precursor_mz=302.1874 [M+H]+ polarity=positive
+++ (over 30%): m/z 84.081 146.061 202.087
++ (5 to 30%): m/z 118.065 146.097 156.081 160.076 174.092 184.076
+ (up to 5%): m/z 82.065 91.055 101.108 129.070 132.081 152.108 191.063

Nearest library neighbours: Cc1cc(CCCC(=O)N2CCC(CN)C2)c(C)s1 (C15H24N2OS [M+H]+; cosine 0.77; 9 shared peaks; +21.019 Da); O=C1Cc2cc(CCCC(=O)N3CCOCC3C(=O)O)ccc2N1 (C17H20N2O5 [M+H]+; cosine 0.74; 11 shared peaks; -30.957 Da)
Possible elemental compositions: C8H25FN7O2P (+3.3 ppm), C17H23N3O2 (+3.6 ppm), C11H25F2N3O4 (-3.9 ppm), C14H27ClF3N (+5.7 ppm); 17 CHNOPSFCl formulas within 10 ppm
Formula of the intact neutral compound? C17H23N3O2
Do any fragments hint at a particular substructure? 84.081 = tetrahydropyridinium (piperidine type)
Moieties: amide; lactam; primary amine; benzene ring; piperidine
Structural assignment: c12cc(CCCC(=O)N3CCCC(N)C3)ccc1NC(=O)C2
Instrument: Bruker timsTOF Pro 2
Collision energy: 40 eV
